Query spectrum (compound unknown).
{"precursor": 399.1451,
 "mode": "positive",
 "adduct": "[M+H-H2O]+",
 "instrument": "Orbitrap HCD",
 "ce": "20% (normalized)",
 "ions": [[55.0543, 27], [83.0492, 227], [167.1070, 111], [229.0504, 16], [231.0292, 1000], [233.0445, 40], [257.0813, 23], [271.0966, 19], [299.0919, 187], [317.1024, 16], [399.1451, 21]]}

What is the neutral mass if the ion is [M+H-H2O]+? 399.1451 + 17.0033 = 416.1484 Da.
Entry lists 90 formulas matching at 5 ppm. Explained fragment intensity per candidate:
C15H24N6O6S +1.4 ppm, 98%
C13H26F2N6O3S2 +1.9 ppm, 99%
C22H24O8 +3.1 ppm, 100%
Preferred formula C22H24O8 -- +3.1 ppm, RDBE 11, strongest fragment support.
Consistent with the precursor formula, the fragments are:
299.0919 C17H15O5+, loss of C5H8O2
233.0445 C12H9O5+, loss of C10H14O2
231.0292 C12H7O5+, loss of C10H16O2
167.1070 C10H15O2+, loss of C12H8O5
83.0492 C5H7O+, loss of C17H16O6
Structural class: Phenylpropanoids and polyketides > Coumarins and derivatives > Furanocoumarins
Result: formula C22H24O8, SMILES CC=C(C)C(=O)OC(COc1c2occc2c(OC)c2ccc(=O)oc12)C(C)(C)O
